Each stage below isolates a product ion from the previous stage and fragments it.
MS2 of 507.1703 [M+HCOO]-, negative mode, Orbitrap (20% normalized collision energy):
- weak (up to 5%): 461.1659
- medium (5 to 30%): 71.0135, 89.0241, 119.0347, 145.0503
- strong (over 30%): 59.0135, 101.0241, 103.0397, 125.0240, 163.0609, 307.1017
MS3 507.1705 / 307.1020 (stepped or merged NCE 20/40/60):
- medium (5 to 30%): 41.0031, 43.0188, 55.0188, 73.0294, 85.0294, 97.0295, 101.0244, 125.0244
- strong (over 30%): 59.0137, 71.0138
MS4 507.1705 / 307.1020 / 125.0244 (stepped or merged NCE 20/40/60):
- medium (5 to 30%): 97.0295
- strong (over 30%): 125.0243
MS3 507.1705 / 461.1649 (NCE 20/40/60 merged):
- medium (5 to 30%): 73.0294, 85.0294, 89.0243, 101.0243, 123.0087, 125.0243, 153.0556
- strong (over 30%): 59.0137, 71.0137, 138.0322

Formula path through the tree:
C21H31O14-, minus C9H12O5 gives C12H19O9-, minus C6H14O6 gives C6H5O3-
C21H31O14-, minus CH2O2 gives C20H29O12-
- Identify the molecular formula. C20H30O12
- What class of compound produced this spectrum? Organic oxygen compounds > Organooxygen compounds > Carbohydrates and carbohydrate conjugates
- Proposed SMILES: c1cc(OC)c(OC)cc1OC1OC(COC2OC(C)C(O)C(O)C2O)C(O)C(O)C1O
